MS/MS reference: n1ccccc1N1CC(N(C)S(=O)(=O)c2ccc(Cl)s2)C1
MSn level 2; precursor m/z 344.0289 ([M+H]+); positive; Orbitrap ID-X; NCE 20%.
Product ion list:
strong [30-100%]: m/z 344.0284
medium [5-30%]: m/z 107.0597, 120.0676, 133.0755
weak [0-5%]: m/z 119.0598, 163.1098
